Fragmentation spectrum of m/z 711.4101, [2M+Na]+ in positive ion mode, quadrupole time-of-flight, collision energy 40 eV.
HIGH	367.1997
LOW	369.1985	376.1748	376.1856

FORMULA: C20H28N2O3
FRAGMENTS: 367.1997 C20H28N2NaO3+
